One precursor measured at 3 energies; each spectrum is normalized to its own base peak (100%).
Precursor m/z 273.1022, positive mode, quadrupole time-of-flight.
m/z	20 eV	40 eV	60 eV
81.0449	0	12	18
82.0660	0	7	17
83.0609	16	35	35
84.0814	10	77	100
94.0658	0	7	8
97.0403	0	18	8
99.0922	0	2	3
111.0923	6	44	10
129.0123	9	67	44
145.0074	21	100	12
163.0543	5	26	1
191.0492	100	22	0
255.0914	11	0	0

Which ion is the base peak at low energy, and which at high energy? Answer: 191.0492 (C6H11N2O3S+) and 84.0814 (C5H10N+), respectively.
adduct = [M+H]+
fragments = 255.0914 C10H15N4O2S+, 191.0492 C6H11N2O3S+, 163.0543 C5H11N2O2S+, 145.0074 C4H5N2O2S+, 129.0123 C4H5N2OS+, 111.0923 C6H11N2+, 97.0403 C4H5N2O+, 84.0814 C5H10N+
formula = C10H16N4O3S
smiles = Cn1cc(S(=O)(=O)NC2CCCCNC2=O)cn1
